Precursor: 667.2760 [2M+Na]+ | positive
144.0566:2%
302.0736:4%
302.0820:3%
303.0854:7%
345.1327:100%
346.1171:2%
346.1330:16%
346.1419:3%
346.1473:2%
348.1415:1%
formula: C18H18N4O2
smiles: CC(C)Oc1ccccc1NC(=O)c1cc(-n2cccn2)ccn1
instrument: Bruker timsTOF Pro 2
collision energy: 60 eV
ccs: 256.0
